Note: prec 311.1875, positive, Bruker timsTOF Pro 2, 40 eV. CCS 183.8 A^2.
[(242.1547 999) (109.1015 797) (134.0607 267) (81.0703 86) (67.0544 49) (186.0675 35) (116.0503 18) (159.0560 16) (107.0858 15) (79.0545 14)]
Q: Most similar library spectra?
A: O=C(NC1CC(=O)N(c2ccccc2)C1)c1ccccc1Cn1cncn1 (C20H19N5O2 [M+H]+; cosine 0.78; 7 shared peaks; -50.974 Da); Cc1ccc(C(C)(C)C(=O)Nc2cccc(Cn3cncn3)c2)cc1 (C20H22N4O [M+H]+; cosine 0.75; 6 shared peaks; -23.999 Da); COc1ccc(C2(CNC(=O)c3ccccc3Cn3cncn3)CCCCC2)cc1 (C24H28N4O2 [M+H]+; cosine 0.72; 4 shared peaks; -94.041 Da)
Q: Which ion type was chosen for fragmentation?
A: [M+H]+
Q: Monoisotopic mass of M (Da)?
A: 310.1794
Q: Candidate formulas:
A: C18H22N4O (+2.8 ppm), C17H27ClN2O (-3.1 ppm), C14H27FO6 (+3.4 ppm), C15H26N4OS (-8.1 ppm); 23 CHNOPSFCl formulas within 10 ppm
Q: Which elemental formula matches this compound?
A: C18H22N4O
Q: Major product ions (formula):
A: 242.1547 C16H20NO+, 134.0607 C8H8NO+, 109.1015 C8H13+, 81.0703 C6H9+, 67.0544 C5H7+
Q: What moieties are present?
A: amide, benzene ring
Q: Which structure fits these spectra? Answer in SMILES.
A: O=C(NCC12CCC(CC1)C2)c1ccccc1Cn1cncn1
